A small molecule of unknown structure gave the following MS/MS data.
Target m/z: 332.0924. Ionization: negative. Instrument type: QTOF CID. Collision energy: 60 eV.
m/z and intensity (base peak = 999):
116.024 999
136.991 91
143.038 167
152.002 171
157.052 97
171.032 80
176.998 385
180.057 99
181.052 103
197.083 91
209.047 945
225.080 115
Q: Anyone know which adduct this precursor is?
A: [M-H]-
Q: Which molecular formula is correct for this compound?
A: C15H16ClN5O2
Q: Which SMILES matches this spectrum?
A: Cc1noc(C(Nc2ncc(C#N)cc2Cl)C2CCOCC2)n1
